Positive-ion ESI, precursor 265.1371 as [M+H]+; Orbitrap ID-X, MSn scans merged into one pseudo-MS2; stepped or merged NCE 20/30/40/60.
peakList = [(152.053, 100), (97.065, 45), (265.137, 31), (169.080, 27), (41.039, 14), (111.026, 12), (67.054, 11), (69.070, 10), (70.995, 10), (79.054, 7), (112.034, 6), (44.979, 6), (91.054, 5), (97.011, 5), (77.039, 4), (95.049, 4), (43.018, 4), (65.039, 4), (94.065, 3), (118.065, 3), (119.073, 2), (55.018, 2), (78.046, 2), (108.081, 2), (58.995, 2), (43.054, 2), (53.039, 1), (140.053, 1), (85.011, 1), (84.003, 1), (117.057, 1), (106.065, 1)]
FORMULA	C14H20N2OS
FRAGMENTS	169.080 C8H13N2S+; 152.053 C8H10NS+; 97.065 C6H9O+
GROUPS	amide, thiazole
SMILES	CC1(C)CC1C(=O)NCc1nc2c(s1)CCCC2
NAME	2,2-dimethyl-N-[(4,5,6,7-tetrahydro-1,3-benzothiazol-2-yl)methyl]cyclopropane-1-carboxamide
